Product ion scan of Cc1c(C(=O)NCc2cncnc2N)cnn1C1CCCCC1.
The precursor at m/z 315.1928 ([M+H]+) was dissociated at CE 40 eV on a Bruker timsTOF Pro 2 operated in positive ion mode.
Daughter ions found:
tall (over 30%): [109.0404]
medium (5 to 30%): [108.0563,191.1185]
short (up to 5%): [81.0454,125.0827,151.0620,233.1152]
Ion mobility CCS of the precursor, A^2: 188.3
